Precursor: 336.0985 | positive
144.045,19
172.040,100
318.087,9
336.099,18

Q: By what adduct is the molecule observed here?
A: [M+H]+
Q: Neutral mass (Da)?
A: 335.0906
Q: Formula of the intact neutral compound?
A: C18H13N3O4
Q: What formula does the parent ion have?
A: C18H14N3O4+
Q: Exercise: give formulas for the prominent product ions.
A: 318.087 C18H12N3O3+, 172.040 C10H6NO2+, 144.045 C9H6NO+
Q: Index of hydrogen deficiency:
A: 14
Q: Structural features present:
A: amide, lactam, benzene ring, pyridine
Q: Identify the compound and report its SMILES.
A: O=C1COc2ccc(NC(=O)c3cc4ccccc4c(=O)[nH]3)cc2N1
Q: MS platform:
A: Bruker timsTOF Pro 2
Q: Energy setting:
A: 20 eV
Q: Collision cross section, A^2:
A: 183.0
